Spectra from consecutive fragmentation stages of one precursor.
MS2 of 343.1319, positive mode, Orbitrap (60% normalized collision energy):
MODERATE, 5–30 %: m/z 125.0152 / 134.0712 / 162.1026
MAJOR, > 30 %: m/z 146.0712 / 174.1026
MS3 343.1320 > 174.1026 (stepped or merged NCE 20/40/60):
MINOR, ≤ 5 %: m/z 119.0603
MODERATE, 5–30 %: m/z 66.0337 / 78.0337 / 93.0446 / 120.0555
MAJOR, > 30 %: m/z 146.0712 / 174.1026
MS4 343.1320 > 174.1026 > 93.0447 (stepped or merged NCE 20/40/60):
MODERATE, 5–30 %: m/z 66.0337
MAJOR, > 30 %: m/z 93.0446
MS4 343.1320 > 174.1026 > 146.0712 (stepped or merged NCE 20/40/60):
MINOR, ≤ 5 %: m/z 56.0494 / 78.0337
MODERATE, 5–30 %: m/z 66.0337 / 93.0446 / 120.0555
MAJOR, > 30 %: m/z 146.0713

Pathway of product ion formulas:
C18H20ClN4O+ -(C8H8ClNO)-> C10H12N3+ -(C2H4)-> C8H8N3+
{"adduct": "[M+H]+", "formula": "C18H19ClN4O", "smiles": "CCn1c(CCNC(=O)Cc2ccc(Cl)cc2)nc2cccnc21", "name": "2-(4-CHLOROPHENYL)-N-(2-{3-ETHYL-3H-IMIDAZO[4,5-B]PYRIDIN-2-YL}ETHYL)ACETAMIDE"}
